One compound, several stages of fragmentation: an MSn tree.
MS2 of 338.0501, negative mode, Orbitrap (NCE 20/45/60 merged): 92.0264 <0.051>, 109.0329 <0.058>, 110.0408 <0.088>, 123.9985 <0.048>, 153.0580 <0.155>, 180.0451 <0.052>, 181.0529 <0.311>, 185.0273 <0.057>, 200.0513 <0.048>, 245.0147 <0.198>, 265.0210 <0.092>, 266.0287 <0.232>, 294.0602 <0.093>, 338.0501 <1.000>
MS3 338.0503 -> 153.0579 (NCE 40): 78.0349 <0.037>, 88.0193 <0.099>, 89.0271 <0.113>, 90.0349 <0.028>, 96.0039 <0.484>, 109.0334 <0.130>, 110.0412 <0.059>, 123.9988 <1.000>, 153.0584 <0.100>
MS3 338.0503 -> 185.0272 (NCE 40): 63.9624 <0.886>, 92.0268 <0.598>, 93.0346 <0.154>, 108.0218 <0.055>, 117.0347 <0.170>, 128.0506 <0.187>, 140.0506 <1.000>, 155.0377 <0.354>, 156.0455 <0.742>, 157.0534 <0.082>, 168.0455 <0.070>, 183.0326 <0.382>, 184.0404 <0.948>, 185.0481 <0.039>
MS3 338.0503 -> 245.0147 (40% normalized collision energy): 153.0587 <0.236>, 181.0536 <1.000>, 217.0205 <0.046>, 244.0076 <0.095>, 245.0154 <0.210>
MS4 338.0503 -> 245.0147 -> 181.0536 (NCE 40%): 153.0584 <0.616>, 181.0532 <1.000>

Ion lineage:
C15H13FNO5S- -(C7H4FNO2)-> C8H9O3S-
C15H13FNO5S- -(C3H6FO2)-> C12H7NO3S-
{"adduct": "[M-H]-", "formula": "C15H14FNO5S", "smiles": "CCOc1cccc(S(=O)(=O)Nc2ccc(C(=O)O)cc2F)c1"}
